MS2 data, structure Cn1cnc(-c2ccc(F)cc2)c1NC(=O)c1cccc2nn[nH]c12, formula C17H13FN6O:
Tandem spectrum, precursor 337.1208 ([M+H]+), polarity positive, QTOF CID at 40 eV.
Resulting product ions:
peak	mass/charge	I
1	90.034	22
2	91.041	8
3	92.049	21
4	118.029	21
5	119.036	17
6	120.045	36
7	124.056	12
8	134.040	5
9	146.035	99
10	149.051	5
11	151.067	7
12	165.083	5
13	190.078	14
14	191.061	6
15	191.085	33
16	192.093	55
17	218.073	100
18	223.067	10
19	291.103	5
20	337.120	18
Ion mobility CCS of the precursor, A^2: 178.6
